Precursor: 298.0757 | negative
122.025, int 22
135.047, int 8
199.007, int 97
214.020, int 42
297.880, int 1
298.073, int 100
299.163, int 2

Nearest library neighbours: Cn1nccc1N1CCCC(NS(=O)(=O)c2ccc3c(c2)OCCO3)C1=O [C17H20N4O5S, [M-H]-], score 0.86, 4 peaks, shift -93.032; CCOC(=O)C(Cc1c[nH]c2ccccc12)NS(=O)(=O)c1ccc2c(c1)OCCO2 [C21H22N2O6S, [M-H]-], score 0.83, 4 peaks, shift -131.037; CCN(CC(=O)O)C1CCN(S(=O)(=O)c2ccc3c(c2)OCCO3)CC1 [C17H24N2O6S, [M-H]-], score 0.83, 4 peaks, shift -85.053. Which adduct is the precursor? [M-H]-. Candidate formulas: C13H17NO5S (+0.8 ppm), C10H15F2NO7 (+4.4 ppm), C12H18N3O2PS (-9.2 ppm); 40 CHNOPSFCl formulas within 10 ppm. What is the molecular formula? C13H17NO5S. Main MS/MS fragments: 214.020 C8H8NO4S-, 199.007 C8H7O4S-. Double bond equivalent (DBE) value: 6. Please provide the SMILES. O=S(=O)(NCC1(O)CCC1)c1ccc2c(c1)OCCO2. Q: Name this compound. N-[(1-hydroxycyclobutyl)methyl]-2,3-dihydro-1,4-benzodioxine-6-sulfonamide. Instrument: Bruker timsTOF Pro 2. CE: stepped 20/40/60 eV. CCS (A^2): 171.0.
